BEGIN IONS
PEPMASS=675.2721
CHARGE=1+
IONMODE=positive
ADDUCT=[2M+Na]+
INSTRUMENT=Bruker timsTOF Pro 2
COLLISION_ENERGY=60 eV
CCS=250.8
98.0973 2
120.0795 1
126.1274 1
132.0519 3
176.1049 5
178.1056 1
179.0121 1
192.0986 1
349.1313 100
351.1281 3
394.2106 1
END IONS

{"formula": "C14H22N4O3S", "fragments": "176.1049 C9H15NNaO+", "smiles": "CC(C(=O)N1CCCCCC1)S(=O)(=O)c1n[nH]c(C2CC2)n1", "name": "1-(azepan-1-yl)-2-[(5-cyclopropyl-1H-1,2,4-triazol-3-yl)sulfonyl]propan-1-one"}
